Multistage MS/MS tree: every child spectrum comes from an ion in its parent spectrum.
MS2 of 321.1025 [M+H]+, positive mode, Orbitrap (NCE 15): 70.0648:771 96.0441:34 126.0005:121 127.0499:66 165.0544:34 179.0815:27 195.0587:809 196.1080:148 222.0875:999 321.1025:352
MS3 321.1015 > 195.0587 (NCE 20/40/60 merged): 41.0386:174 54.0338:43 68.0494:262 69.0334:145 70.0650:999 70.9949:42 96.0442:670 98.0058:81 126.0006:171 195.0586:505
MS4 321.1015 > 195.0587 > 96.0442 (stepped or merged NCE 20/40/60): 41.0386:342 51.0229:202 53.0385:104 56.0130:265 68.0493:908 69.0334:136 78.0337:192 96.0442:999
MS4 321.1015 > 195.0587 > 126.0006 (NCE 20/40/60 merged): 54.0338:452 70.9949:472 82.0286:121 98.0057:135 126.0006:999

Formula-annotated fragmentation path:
C14H17N4O3S+ -(C5H6N2O2)-> C9H11N2OS+ -(C4H5NS)-> C5H6NO+
C14H17N4O3S+ -(C5H6N2O2)-> C9H11N2OS+ -(C4H7N)-> C5H4NOS+
Question: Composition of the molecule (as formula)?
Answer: C14H16N4O3S
Question: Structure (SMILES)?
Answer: c1cnc(OC)c(OC2CCN(C(=O)Nc3cccs3)C2)n1
